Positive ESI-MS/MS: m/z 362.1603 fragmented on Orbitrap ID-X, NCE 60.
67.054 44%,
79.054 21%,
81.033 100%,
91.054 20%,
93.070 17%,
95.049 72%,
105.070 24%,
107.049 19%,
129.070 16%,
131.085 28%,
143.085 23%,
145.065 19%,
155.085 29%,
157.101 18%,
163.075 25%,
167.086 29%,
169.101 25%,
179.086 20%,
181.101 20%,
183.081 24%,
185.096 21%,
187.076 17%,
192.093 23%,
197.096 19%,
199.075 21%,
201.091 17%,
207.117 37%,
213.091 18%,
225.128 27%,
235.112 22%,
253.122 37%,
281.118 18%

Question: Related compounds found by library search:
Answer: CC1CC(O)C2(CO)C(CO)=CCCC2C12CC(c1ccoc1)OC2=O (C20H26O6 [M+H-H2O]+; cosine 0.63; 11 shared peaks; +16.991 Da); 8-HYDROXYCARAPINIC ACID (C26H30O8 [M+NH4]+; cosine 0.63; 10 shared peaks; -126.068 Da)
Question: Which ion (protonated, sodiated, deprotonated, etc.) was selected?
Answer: [M+NH4]+
Question: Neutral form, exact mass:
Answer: 344.1260
Question: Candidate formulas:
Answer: C15H16F4N4O (+1.3 ppm), C19H20O6 (+1.4 ppm), C17H25FO2S2 (-4.4 ppm), C13H16N10S (-4.5 ppm); 35 CHNOPSFCl formulas within 5 ppm
Question: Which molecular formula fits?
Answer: C19H20O6
Question: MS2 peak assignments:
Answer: 95.049 C6H7O+; 81.033 C5H5O+; 67.054 C5H7+
Question: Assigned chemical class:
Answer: Lactones / Gamma butyrolactones
Question: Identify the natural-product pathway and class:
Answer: Terpenoids; Diterpenoids
Question: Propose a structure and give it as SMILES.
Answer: O1C(=O)C2=C3C1C(O)C(C)C1(CC(c4ccoc4)OC1=O)C3CCC2
Question: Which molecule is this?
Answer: Teucrin A
Question: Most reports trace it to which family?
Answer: Lamiaceae
